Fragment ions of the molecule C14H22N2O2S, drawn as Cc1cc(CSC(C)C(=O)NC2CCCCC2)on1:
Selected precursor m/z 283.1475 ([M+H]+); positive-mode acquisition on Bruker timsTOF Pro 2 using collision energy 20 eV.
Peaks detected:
[{82.065, 5} | {83.085, 5} | {87.026, 5} | {96.045, 6} | {100.112, 27} | {104.017, 4} | {115.021, 4} | {128.053, 5} | {156.048, 100} | {158.045, 6} | {160.043, 5} | {184.043, 44} | {188.111, 4} | {201.070, 57} | {203.067, 4} | {283.148, 36}]
